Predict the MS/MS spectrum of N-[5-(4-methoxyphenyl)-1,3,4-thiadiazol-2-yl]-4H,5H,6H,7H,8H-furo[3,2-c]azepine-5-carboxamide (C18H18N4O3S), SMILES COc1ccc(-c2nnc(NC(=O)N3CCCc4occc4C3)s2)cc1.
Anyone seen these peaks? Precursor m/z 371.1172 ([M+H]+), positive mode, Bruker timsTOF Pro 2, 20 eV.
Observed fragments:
strong (>30%): 138.092 [C8H12NO+] 234.034 371.118 [C18H19N4O3S+]
medium (5-30%): 164.071 [C9H10NO2+]
weak (<5%): 136.077 [C8H10NO+]
